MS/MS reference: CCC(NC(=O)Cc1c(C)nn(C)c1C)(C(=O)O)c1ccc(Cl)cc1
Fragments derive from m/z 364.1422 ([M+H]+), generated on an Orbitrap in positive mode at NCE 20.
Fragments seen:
strong (>30%): 168.1133 [C8H14N3O+] 364.1424 [C18H23ClN3O3+]
medium (5-30%): 123.0917 [C7H11N2+] 169.0973
weak (<5%): 151.0867 [C8H11N2O+] 168.0577 [C9H11ClN+]
